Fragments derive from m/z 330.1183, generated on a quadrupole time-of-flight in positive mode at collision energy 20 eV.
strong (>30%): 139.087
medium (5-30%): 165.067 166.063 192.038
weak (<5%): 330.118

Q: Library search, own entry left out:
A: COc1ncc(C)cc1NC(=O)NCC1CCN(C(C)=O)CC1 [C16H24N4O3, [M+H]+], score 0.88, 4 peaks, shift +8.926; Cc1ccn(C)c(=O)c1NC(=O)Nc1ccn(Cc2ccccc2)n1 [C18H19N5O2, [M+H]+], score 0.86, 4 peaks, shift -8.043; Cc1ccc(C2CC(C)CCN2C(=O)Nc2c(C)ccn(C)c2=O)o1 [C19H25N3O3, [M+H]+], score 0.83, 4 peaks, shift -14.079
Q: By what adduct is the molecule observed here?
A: [M+H]+
Q: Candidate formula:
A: C13H14F3N5O2
Q: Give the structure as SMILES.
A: Cc1ccn(C)c(=O)c1NC(=O)Nc1ccn(CC(F)(F)F)n1
